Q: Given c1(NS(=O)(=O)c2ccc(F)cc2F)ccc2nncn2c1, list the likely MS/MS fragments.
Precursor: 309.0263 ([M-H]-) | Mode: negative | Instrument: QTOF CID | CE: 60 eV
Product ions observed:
93.016 999
113.021 626
119.037 178
120.026 640
131.036 305
132.044 185
133.052 793
196.045 118
Collision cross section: 161.7
